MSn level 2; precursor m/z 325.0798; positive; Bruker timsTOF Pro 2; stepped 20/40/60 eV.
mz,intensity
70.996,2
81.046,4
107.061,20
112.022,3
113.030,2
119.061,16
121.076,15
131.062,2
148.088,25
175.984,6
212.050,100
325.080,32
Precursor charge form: [M+H]+
neutral_monoisotopic_mass: 324.0715
Annotation, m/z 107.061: C6H7N2+
The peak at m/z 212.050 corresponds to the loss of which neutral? C5H7NS
Neutral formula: C13H16N4O2S2
Double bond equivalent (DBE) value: 8
Suggested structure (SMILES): Cc1nc(C)c(S(=O)(=O)N2CCC(c3ncccn3)C2)s1
